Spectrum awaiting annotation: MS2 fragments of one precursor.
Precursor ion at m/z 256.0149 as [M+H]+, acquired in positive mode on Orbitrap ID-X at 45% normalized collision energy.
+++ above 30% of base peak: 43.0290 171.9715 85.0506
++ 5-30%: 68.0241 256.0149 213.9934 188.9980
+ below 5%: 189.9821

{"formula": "C9H7Cl2N5", "smiles": "Nc1nc(N)nc(-c2cc(Cl)ccc2Cl)n1", "name": "Irsogladine"}
